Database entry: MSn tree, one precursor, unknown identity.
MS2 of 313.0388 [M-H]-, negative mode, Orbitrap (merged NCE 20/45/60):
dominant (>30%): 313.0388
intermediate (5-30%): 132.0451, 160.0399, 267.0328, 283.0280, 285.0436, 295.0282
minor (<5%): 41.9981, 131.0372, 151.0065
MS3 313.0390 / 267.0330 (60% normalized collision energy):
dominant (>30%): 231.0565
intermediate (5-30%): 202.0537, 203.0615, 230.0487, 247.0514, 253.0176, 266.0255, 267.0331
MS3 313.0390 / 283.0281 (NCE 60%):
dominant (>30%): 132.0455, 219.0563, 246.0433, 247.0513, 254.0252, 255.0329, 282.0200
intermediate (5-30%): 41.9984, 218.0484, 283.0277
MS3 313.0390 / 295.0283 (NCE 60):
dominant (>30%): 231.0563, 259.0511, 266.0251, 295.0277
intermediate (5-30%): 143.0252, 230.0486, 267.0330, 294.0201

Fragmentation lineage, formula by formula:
C16H10ClN2O3-, minus CH2O2 gives C15H8ClN2O-
C16H10ClN2O3-, minus CH2O gives C15H8ClN2O2-
C16H10ClN2O3-, minus H2O gives C16H8ClN2O2-
Question: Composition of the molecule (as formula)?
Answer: C16H11ClN2O3
Question: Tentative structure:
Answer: O=c1[nH]c(Cc2cccc3c2OCO3)nc2cc(Cl)ccc12
